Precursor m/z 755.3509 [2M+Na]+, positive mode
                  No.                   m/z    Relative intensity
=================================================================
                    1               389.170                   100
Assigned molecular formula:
C19H22N6O2
Instrument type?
Bruker timsTOF Pro 2
Which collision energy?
20 eV
Collision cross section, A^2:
264.5
